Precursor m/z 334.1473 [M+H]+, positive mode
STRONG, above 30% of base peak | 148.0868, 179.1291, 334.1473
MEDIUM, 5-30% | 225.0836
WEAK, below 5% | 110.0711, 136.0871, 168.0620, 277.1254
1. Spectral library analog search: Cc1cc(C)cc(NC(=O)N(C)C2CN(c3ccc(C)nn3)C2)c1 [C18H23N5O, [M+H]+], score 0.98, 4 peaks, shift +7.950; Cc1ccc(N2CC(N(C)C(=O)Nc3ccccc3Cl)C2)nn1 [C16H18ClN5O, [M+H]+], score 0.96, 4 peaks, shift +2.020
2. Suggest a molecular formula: C16H17F2N5O
3. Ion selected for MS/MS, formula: C16H18F2N5O+
4. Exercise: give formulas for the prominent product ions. 225.0836 C11H11F2N2O+; 179.1291 C9H15N4+; 148.0868 C8H10N3+
5. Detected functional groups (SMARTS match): urea, benzene ring, aryl fluoride
6. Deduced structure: Cc1ccc(N2CC(N(C)C(=O)Nc3c(F)cccc3F)C2)nn1
7. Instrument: Orbitrap ID-X
8. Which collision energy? NCE 20
